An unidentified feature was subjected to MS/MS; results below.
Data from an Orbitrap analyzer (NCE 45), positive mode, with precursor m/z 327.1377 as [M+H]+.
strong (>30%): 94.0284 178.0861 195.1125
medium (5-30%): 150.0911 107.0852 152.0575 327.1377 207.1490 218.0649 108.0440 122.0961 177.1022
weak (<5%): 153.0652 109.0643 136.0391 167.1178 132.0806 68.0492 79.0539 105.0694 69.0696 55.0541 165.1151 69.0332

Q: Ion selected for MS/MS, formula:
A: C15H23N2O4S+
Q: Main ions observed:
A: 195.1125 C10H15N2O2+; 178.0861 C10H12NO2+; 94.0284 C5H4NO+
Q: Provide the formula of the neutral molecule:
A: C15H22N2O4S
Q: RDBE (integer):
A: 6
Q: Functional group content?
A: amide, sulfone, pyridine
Q: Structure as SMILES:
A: CC(C)Cc1cc(C(=O)NC2(C)CCS(=O)(=O)C2)cc(=O)[nH]1
